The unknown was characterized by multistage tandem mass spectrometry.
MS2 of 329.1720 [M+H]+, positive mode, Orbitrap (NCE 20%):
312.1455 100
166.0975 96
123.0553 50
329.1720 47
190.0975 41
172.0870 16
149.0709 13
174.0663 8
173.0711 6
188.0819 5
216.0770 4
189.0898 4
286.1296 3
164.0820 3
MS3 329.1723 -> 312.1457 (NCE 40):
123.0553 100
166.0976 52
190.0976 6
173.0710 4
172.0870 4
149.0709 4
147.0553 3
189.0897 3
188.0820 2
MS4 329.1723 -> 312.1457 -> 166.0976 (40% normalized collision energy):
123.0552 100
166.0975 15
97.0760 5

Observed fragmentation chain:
C16H21N6O2+ -(H3N)-> C16H18N5O2+ -(C8H6N2O)-> C8H12N3O+
formula: C16H20N6O2
smiles: C1CN(c2ncccc2C(N)=O)CCN1C(=O)c1cc(C)nn1C
